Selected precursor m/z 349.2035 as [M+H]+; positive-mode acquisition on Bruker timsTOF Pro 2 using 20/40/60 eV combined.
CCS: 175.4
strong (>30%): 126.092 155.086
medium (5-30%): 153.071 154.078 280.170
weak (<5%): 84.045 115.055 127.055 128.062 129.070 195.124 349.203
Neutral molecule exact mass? 348.1950. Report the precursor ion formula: C21H25N4O+. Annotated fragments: 155.086 C12H11+; 153.071 C12H9+; 126.092 C7H12NO+. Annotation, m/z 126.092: C7H12NO+. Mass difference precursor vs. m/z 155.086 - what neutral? C9H14N4O. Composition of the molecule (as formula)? C21H24N4O. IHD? 12. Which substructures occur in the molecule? amide, benzene ring. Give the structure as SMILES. CC(c1ccc2ccccc2c1)N(C(=O)CCCn1cncn1)C1CC1.
